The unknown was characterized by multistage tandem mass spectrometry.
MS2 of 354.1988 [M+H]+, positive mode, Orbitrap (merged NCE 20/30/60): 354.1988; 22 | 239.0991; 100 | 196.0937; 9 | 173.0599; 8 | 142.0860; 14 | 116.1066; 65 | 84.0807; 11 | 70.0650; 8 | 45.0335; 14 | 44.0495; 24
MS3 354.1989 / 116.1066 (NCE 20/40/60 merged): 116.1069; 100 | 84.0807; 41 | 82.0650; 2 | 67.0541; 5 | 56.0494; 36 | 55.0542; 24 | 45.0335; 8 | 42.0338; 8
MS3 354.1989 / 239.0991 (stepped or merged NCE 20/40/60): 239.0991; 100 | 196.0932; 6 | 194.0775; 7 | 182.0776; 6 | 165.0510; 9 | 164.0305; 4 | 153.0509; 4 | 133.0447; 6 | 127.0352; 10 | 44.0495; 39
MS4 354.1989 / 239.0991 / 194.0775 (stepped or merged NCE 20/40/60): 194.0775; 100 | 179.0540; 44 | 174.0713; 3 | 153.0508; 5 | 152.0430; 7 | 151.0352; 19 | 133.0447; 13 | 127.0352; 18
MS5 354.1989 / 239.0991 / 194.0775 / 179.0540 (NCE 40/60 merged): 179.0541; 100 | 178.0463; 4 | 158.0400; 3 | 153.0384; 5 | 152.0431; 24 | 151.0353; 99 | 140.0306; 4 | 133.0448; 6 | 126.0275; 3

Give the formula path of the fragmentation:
C18H26F2N3O2+, minus C12H12F2N2O gives C6H14NO+
C18H26F2N3O2+, minus C6H13NO gives C12H13F2N2O+, minus CH3NO gives C11H10F2N+, minus CH3 gives C10H7F2N+
1. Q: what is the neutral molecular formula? C18H25F2N3O2
2. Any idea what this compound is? N-[2-(3,4-difluorophenyl)-1-methylpyrrolidin-3-yl]-3-(methoxymethyl)pyrrolidine-1-carboxamide
3. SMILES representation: COCC1CCN(C(=O)NC2CCN(C)C2c2ccc(F)c(F)c2)C1
